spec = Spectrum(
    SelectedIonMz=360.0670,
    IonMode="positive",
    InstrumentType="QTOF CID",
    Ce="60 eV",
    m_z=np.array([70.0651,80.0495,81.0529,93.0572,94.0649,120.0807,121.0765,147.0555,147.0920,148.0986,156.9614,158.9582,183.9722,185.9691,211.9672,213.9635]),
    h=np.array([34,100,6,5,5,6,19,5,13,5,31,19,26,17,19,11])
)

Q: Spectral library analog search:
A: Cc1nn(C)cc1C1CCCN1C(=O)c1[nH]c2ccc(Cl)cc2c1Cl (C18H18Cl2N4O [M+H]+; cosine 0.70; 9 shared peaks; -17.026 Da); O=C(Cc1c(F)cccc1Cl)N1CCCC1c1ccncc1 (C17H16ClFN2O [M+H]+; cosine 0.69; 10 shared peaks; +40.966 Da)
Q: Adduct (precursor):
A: [M+H]+
Q: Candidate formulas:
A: C18H15Cl2N3O (+1.4 ppm), C14H15FNO7P (+7.5 ppm), C18H14FNO4S (-8.4 ppm), C17H14FN3OS2 (+9.7 ppm); 126 CHNOPSFCl formulas within 10 ppm
Q: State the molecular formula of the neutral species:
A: C18H15Cl2N3O
Q: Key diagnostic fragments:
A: 70.0651 = pyrrolinium (proline/pyrrolidine immonium)
Q: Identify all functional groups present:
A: amide; benzene ring; pyridine; indole; pyrrolidine; aryl chloride
Q: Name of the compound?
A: 4,5-dichloro-2-[2-(pyridin-4-yl)pyrrolidine-1-carbonyl]-1H-indole
Q: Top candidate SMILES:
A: O=C(c1cc2c(Cl)c(Cl)ccc2[nH]1)N1CCCC1c1ccncc1
